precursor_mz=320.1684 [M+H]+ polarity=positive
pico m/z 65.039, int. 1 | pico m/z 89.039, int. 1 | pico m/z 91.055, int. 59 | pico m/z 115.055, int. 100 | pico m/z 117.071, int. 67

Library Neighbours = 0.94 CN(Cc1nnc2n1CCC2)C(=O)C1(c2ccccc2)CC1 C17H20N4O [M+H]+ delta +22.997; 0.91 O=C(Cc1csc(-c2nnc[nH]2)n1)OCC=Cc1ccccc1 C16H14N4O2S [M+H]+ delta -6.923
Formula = C18H25NO2S
Smiles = CC1CCN(C(=O)C(C)S(=O)CC=Cc2ccccc2)CC1
Instrument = Bruker timsTOF Pro 2
Collision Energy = 60 eV
Ccs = 170.3
